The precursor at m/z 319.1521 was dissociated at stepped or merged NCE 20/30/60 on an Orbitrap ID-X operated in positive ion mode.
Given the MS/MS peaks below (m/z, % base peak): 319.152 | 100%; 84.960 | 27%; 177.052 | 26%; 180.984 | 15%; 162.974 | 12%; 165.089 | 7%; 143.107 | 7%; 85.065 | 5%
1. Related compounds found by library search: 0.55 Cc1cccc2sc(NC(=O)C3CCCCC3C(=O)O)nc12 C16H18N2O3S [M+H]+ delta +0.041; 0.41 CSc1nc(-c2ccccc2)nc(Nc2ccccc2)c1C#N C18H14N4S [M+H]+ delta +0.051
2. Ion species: [M+Na]+
3. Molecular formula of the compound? C16H24O5
4. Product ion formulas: 177.052 C8H10NaO3+, 165.089 C8H14NaO2+, 143.107 C8H15O2+, 85.065 C5H9O+
5. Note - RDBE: 5
6. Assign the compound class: Organooxygen compounds / Alcohols and polyols
7. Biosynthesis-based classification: Terpenoids > Meroterpenoids > Miscellaneous meroterpenoids
8. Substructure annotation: ketone; alcohol; methoxy; epoxide; prenyl
9. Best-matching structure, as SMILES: COC1C(=O)CCC2(CO2)C1(O)C1(C)OC1CC=C(C)C
10. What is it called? Ovalicin
11. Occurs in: Pseudallescheria boydii
